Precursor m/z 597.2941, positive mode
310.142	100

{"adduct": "[2M+Na]+", "formula": "C17H21NO3", "precursor_ion": "C34H42N2NaO6+", "instrument": "Bruker timsTOF Pro 2", "collision_energy": "40 eV", "ccs": "243.1"}
